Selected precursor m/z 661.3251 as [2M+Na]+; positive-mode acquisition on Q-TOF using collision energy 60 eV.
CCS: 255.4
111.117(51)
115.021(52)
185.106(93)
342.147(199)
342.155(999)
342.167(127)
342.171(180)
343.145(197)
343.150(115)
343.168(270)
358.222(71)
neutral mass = 319.1685
formula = C20H21N3O
fragments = 342.155 C20H21N3NaO+, 185.106 C10H14N2Na+
smiles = C1CCCN1c1ccccc1NC(=O)Cc1c[nH]c2ccccc12
name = 2-(1H-indol-3-yl)-N-[2-(pyrrolidin-1-yl)phenyl]acetamide
